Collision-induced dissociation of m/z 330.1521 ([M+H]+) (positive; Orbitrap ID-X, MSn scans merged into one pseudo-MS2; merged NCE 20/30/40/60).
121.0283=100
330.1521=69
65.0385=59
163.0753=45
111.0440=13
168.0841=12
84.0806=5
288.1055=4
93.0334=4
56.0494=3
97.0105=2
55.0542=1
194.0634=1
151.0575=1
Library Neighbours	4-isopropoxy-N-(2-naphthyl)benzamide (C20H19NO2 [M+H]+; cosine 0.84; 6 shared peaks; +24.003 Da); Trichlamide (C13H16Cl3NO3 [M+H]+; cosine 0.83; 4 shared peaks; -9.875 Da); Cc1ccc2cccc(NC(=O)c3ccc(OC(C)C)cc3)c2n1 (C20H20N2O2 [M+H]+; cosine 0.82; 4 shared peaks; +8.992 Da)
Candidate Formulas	C19H23NO2S (-0.4 ppm), C13H22F3NO5 (-0.6 ppm), C10H25FN5O2PS (-0.7 ppm), C12H23N7S2 (-2.5 ppm), C10H23N3O9 (+4.2 ppm); 21 CHNOPSFCl formulas within 5 ppm
Formula	C19H23NO2S
Fragments	163.0753 C10H11O2+, 121.0283 C7H5O2+, 65.0385 C5H5+
Smiles	CC(C)Oc1ccc(C(=O)N2CCC(c3ccsc3)CC2)cc1
